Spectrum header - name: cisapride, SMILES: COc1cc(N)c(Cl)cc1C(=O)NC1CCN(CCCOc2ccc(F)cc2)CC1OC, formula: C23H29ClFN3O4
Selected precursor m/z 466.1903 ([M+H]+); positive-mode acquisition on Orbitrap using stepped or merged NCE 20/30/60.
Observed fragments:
INTENSE, over 30%: 184.0162 [C8H7ClNO2+] | MODERATE, 5 to 30%: 234.1294 [C14H17FNO+] / 96.0805 [C6H10N+] / 466.1908 [C23H30ClFN3O4+] | FAINT, up to 5%: 140.9976 / 122.0963 [C8H12N+]
